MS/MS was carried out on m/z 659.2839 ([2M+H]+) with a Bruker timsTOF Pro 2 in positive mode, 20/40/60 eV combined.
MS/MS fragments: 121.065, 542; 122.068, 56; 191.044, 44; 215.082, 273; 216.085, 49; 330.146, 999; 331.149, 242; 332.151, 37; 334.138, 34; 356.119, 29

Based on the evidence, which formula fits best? C17H19N3O4
Substructures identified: carboxylic acid; amide; methoxy; benzene ring; pyrrolidine; pyrazole
Write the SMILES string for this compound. COc1ccc(Cn2cc(C(=O)N3CCC(C(=O)O)C3)cn2)cc1
